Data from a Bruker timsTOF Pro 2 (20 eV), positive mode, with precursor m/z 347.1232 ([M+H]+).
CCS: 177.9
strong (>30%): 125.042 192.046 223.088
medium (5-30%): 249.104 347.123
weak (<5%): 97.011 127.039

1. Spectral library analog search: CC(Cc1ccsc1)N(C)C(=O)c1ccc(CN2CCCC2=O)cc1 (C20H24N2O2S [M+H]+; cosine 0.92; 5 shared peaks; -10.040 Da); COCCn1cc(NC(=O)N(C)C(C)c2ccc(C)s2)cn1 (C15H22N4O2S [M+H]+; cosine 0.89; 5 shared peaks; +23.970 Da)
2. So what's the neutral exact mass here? 346.1151
3. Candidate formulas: C19H23O2PS (+0.8 ppm), C18H19FN2O2S (+2.3 ppm), C18H14N6O2 (-5.5 ppm), C23H19FS (-9.3 ppm); 89 CHNOPSFCl formulas within 10 ppm
4. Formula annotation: C18H19FN2O2S
5. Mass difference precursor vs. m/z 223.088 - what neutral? C7H8S
6. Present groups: amide, lactam, benzene ring, thiophene, aryl fluoride
7. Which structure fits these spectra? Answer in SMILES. CC(Cc1cccs1)N(C)C(=O)c1cc2c(cc1F)NC(=O)CC2
8. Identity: 7-fluoro-N-methyl-2-oxo-N-[1-(thiophen-2-yl)propan-2-yl]-1,2,3,4-tetrahydroquinoline-6-carboxamide
